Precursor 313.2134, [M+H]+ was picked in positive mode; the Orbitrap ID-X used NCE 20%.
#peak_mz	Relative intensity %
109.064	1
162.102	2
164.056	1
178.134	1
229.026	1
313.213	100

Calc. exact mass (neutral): 312.2062
Formula: C17H24N6
Formula, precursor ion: C17H25N6+
Please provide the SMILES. Cc1cnc(N2CCN(c3cc(C)nc(C(C)C)n3)CC2)nc1
